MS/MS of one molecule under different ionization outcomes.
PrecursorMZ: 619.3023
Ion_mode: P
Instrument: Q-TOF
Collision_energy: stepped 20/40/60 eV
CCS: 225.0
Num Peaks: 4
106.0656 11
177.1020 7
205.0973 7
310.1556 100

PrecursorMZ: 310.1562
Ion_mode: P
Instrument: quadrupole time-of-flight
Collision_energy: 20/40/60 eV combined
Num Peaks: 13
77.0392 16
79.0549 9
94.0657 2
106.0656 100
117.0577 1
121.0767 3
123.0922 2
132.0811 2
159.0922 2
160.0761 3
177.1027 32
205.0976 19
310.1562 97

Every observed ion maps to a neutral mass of 309.1475 from 619.3023 as [2M+H]+; 309.1489 from 310.1562 as [M+H]+.
FORMULA: C18H19N3O2
FRAGMENTS: from the [2M+H]+ precursor, 310.1556 C18H20N3O2+, 205.0973 C11H13N2O2+, 177.1020 C10H13N2O+, 106.0656 C7H8N+
SMILES: Cc1ccc(CNC(=O)C2CC(=O)N(c3ccccc3)C2)cn1
